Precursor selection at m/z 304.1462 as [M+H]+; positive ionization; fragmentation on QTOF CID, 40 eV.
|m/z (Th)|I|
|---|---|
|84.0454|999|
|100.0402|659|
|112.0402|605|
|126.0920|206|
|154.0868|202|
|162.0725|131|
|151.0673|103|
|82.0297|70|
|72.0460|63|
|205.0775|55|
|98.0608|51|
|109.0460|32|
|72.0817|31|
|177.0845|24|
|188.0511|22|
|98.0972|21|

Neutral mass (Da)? 303.1383
The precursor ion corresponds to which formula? C16H19FN3O2+
Which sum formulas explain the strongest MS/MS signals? 151.0673 C8H8FN2+; 126.0920 C7H12NO+; 84.0454 C4H6NO+
Give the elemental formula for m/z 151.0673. C8H8FN2+
Proposed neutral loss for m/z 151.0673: C8H11NO2
Indicative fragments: 109.0460 = fluorobenzyl
Molecular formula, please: C16H18FN3O2
Total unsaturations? 9
Functional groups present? amide, benzene ring, aryl fluoride
Tentative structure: Cc1cc(-c2noc(CCC(=O)N3CC(C)C3)n2)ccc1F
